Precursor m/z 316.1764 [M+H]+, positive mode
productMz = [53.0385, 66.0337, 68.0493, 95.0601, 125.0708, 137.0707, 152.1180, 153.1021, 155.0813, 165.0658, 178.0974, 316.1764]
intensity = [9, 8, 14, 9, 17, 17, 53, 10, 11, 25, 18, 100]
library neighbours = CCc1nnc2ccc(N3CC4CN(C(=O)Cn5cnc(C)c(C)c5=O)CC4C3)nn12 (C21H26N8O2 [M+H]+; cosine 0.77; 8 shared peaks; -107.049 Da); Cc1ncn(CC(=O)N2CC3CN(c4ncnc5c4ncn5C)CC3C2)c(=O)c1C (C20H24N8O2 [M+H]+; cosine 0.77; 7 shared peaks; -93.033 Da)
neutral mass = 315.1695
candidate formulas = C13H25ClF3N3 (+0.7 ppm), C16H21N5O2 (-1.3 ppm), C15H25NO6 (+3.0 ppm), C10H27Cl2N7 (-4.4 ppm); 12 CHNOPSFCl formulas within 5 ppm
formula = C16H21N5O2
precursor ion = C16H22N5O2+
groups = amide; pyrazole; pyrimidine
name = 5,6-dimethyl-3-(2-{3-[(4-methyl-1H-pyrazol-1-yl)methyl]azetidin-1-yl}-2-oxoethyl)-3,4-dihydropyrimidin-4-one
smiles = C1C(Cn2cc(C)cn2)CN1C(=O)Cn1cnc(C)c(C)c1=O
instrument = Orbitrap ID-X, MSn scans merged into one pseudo-MS2
collision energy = stepped or merged NCE 20/40/45/60
